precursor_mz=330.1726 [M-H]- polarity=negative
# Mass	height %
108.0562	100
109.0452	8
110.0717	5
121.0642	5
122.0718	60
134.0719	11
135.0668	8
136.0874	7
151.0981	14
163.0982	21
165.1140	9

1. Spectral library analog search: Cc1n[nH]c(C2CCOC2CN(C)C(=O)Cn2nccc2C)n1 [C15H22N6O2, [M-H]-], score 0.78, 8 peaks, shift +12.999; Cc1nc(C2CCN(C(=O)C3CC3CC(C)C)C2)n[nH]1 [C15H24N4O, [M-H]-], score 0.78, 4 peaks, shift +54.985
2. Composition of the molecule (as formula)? C17H22FN5O
3. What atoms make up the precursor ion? C17H21FN5O-
4. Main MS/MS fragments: 163.0982 C8H11N4-, 122.0718 C6H8N3-, 108.0562 C5H6N3-
5. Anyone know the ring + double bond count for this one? 9
6. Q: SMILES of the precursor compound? C(=O)(CN1CCC(c2n[nH]c(C)n2)C1)NCc1ccc(C)c(F)c1
7. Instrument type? Orbitrap ID-X
8. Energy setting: NCE 60%
